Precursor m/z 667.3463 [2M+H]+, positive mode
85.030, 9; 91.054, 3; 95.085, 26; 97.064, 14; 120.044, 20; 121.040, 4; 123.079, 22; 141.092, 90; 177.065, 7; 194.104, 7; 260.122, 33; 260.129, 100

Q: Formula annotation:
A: C17H23N3O4
Q: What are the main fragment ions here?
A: 260.129 C15H18NO3+; 141.092 C8H13O2+; 123.079 C8H11O+; 120.044 C7H6NO+; 95.085 C7H11+
Q: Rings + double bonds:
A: 8
Q: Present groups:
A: amide, benzene ring
Q: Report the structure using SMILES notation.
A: C(NC(=O)c1ccc(NC(=O)CCC2CCCCO2)cc1)C(N)=O
Q: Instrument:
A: Bruker timsTOF Pro 2
Q: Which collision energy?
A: 60 eV
Q: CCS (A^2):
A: 264.7
